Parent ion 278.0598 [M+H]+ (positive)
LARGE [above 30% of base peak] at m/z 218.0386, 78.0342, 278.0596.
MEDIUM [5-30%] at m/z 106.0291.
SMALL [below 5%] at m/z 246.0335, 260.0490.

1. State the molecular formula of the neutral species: C12H11N3O3S
2. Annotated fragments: 246.0335 C11H8N3O2S+; 218.0386 C10H8N3OS+; 106.0291 C6H4NO+; 78.0342 C5H4N+
3. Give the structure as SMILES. COC(=O)Cc1csc(NC(=O)c2ccccn2)n1
4. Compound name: methyl 2-[2-(pyridine-2-amido)-1,3-thiazol-4-yl]acetate
5. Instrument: Bruker timsTOF Pro 2
6. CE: stepped 20/40/60 eV
7. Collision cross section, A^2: 159.6
